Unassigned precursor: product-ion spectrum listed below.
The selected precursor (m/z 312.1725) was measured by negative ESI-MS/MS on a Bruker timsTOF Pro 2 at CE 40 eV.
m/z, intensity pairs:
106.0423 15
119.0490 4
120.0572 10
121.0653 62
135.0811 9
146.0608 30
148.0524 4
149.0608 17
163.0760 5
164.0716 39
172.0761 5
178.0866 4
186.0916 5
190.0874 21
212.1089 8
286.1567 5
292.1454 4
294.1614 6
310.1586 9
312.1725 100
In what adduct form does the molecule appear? [M-H]-. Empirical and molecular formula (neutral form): C18H23N3O2. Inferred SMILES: CCc1ccc(C(=O)N2CCC(c3ccnn3C)CC2)c(O)c1.
